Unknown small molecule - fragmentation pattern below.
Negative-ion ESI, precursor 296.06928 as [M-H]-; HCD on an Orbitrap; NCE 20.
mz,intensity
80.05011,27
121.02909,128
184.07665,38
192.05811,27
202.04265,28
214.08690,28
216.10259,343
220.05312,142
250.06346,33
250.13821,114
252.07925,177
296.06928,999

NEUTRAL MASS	297.0768
NEUTRAL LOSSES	CO2 (carbon dioxide) to 252.07925, CH2O2 (formic acid (or H2O + CO)) to 250.06346
FORMULA	C14H16ClNO4
SMILES	COC1CCN(C(=O)c2ccc(C(=O)O)cc2Cl)CC1
